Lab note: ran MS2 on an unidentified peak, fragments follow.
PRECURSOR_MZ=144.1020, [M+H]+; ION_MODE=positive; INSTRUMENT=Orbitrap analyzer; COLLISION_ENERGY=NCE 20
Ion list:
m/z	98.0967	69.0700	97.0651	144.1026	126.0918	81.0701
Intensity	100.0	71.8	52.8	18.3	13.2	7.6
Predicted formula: C7H13NO2. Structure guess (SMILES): C1CCCC1(CN)C(=O)O.
